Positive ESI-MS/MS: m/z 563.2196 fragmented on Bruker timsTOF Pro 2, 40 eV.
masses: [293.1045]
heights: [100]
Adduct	[2M+Na]+
Formula	C11H18N4O2S
Precursor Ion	C22H36N8NaO4S2+
